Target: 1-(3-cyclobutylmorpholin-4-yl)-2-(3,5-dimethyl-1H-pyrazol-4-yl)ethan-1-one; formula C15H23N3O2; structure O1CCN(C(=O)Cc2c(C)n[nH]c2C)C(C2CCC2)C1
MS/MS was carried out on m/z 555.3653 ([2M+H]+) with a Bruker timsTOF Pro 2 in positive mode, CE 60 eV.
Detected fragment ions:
109.0761  97 <C6H9N2+> | 136.0863  3 <C7H10N3+> | 137.0699  15 <C7H9N2O+> | 142.1235  41 <C8H16NO+> | 180.1128  14 <C9H14N3O+> | 250.1567  6 <C13H20N3O2+> | 278.1863  100 <C15H24N3O2+>
CCS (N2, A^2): 245.9
